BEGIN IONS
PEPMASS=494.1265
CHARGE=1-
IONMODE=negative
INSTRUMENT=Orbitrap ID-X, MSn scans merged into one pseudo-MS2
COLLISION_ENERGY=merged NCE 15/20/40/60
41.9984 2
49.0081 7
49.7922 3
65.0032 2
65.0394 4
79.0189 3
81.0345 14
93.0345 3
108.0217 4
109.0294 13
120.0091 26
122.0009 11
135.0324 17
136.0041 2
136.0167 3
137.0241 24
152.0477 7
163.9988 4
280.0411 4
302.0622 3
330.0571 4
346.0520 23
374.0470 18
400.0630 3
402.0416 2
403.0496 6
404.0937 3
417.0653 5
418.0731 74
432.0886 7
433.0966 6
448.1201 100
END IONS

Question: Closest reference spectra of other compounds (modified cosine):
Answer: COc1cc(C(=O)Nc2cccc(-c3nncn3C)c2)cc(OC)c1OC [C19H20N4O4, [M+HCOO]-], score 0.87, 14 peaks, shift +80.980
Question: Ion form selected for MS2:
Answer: [M+HCOO]-
Question: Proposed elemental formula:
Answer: C25H20FNO6
Question: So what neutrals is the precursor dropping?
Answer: CH2O2 (formic acid from the adduct) to 448.1201
Question: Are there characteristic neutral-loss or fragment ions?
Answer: 41.9984 = cyanate
Question: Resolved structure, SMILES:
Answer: COc1cc(C(=O)Nc2ccc3oc(-c4ccccc4F)cc(=O)c3c2)cc(OC)c1OC
